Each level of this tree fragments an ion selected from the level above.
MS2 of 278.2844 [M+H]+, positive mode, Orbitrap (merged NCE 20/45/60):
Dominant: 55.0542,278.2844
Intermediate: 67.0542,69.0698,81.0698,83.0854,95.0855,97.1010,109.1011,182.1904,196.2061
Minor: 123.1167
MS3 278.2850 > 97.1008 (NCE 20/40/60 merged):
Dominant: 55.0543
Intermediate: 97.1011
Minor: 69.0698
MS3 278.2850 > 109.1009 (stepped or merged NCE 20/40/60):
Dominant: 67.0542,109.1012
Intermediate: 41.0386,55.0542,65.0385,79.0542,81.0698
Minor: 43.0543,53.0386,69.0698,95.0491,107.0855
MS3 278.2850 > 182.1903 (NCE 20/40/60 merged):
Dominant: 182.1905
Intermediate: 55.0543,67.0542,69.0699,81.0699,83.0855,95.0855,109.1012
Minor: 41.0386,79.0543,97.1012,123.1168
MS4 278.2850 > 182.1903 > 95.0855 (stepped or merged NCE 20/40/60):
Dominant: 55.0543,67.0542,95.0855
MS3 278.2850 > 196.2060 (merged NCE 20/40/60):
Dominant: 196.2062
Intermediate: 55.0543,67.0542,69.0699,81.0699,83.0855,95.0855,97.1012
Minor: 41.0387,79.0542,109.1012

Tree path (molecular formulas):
C19H36N+ -(C12H23N)-> C7H13+
C19H36N+ -(C11H23N)-> C8H13+
C19H36N+ -(C7H12)-> C12H24N+ -(C5H13N)-> C7H11+
C19H36N+ -(C6H10)-> C13H26N+
MolecularFormula:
C19H35N
What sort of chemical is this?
Organoheterocyclic compounds / Piperidines
Structure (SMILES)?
C1CCC(C(CC2CCCCN2)C2CCCCC2)CC1
What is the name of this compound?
Perhexiline
